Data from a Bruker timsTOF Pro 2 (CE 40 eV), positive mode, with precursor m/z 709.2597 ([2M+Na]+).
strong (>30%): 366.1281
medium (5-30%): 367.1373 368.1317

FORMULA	C18H21N3O2S
PRECURSOR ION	C36H42N6NaO4S2+
